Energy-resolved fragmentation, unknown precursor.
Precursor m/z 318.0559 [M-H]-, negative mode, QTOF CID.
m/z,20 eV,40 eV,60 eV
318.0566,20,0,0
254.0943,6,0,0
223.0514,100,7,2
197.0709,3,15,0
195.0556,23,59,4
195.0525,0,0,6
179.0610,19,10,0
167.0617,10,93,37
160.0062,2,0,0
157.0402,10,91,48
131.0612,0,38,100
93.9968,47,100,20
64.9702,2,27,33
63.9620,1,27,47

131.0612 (C8H7N2-) becomes the base peak at high energy, while 223.0514 (C13H7N2O2-) holds that role at low energy.
{"fragments": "223.0514 C13H7N2O2-, 197.0709 C12H9N2O-, 195.0556 C12H7N2O-, 179.0610 C12H7N2-, 157.0402 C9H5N2O-, 131.0612 C8H7N2-, 93.9968 CH4NO2S-, 64.9702 HO2S-", "formula": "C14H13N3O4S", "smiles": "c1ccc(NC(=O)c2coc(S(=O)(=O)NC)c2)c2cc[nH]c12"}
